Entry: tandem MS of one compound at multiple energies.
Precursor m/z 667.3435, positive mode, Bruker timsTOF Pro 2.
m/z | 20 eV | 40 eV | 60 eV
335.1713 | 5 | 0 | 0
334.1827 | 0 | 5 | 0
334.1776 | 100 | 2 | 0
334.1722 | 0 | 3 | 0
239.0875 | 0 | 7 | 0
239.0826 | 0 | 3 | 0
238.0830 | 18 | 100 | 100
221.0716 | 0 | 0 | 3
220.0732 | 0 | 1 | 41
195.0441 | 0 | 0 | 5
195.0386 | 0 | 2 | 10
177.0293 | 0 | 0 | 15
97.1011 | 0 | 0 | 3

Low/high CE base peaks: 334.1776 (C17H24N3O4+) / 238.0830 (C10H12N3O4+).
{"adduct": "[2M+H]+", "formula": "C17H23N3O4", "name": "N-{2-[(2-methylcyclohexyl)oxy]ethyl}-2-{2-oxo-2H,3H-[1,3]oxazolo[4,5-b]pyridin-3-yl}acetamide", "smiles": "CC1CCCCC1OCCNC(=O)Cn1c(=O)oc2cccnc21"}
